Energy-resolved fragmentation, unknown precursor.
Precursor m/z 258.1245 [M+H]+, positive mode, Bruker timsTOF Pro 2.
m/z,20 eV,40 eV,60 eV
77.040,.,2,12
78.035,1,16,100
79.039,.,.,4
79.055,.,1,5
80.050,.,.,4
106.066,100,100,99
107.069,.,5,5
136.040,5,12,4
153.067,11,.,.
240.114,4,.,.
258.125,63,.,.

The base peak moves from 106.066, C7H8N+, at the lowest energy to 78.035, C5H4N+, at the highest.
Q: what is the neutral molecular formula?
C14H15N3O2
Elucidated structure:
CC(NC(=O)c1cc(C2CC2)on1)c1ccccn1
